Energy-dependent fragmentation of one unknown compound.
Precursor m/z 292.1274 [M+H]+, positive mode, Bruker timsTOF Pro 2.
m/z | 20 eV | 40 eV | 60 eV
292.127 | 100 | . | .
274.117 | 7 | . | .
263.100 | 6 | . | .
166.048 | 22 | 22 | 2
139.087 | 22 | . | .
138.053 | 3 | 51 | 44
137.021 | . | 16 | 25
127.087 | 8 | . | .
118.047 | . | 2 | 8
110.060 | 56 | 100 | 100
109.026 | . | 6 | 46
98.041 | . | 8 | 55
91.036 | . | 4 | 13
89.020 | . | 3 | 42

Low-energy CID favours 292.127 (C12H17F3N3O2+), whereas high-energy CID favours 110.060 (C6H8NO+).
Question: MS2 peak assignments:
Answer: 166.048 C6H7F3NO+; 138.053 C5H7F3N+; 137.021 C5H4F3O+; 110.060 C6H8NO+; 109.026 C4H4F3+; 98.041 C5H5FN+; 91.036 C4H5F2+; 89.020 C4H3F2+
Question: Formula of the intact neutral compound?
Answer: C12H16F3N3O2
Question: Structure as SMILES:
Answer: Cc1nc(CNC(=O)C2CNCC2C(F)(F)F)oc1C
